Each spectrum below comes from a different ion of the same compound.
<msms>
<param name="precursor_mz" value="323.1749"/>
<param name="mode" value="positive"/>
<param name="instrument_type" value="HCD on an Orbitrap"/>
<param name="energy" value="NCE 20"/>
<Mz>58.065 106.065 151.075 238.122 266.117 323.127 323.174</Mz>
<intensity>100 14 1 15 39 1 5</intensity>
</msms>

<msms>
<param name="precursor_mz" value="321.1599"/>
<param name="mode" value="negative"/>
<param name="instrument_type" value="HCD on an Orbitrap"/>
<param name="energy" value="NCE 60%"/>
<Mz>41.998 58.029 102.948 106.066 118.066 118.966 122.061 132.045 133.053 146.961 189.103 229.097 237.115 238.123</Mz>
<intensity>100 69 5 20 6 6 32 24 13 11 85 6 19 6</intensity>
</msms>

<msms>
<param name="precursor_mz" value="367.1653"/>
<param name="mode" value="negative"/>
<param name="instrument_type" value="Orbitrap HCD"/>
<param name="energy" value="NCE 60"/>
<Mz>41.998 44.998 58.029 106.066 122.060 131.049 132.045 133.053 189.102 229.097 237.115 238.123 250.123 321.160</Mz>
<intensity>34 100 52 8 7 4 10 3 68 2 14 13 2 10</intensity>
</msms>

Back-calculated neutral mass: 322.1676 from 323.1749 as [M+H]+, 322.1672 from 321.1599 as [M-H]-, 322.1671 from 367.1653 as [M+HCOO]-.
Q: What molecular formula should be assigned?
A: C20H22N2O2
Q: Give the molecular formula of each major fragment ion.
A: from the [M+HCOO]- precursor, 238.123 C16H16NO-, 189.102 C11H13N2O-, 132.045 C8H6NO-, 58.029 C2H4NO-, 41.998 CNO-
Q: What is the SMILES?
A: O=C(CCc1ccccc1)Nc1ccc(CC(=O)NC2CC2)cc1
